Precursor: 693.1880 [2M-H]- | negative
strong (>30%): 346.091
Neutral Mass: 347.0981
Formula: C15H16F3NO5
Fragments: 346.091 C15H15F3NO5-
Instrument: Bruker timsTOF Pro 2
Collision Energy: 20 eV
Ccs: 238.0
